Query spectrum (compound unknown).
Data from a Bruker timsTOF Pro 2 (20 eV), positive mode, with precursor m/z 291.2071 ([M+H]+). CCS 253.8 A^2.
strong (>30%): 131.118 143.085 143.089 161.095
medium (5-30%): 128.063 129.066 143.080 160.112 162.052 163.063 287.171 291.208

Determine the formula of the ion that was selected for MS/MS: C17H27N2O2+
m/z 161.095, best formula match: C11H13O+
Product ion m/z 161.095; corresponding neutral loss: C6H14N2O
Write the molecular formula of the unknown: C17H26N2O2
Give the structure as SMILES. CC(C)C(C)NC(=O)NCC1CCOC1c1ccccc1
